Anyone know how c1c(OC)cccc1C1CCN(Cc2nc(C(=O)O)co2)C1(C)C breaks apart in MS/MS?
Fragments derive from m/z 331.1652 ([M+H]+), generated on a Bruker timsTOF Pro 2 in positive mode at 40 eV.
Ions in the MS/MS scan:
70.0656	8%
121.0657	34%
133.0660	7%
135.0815	13%
137.0354	31%
147.0814	51%
149.0972	60%
159.0810	11%
160.0866	15%
161.0964	9%
162.0922	46%
174.1051	12%
175.1118	22%
176.1094	10%
189.1286	78%
218.1551	100%
CCS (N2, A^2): 183.2
